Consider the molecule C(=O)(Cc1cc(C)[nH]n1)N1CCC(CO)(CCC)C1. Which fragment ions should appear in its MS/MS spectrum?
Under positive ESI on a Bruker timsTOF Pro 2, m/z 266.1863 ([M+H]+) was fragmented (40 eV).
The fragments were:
[70.065, 5],
[84.081, 5],
[95.060, 100],
[97.101, 2],
[98.097, 5],
[123.055, 3],
[126.128, 31],
[144.139, 36]
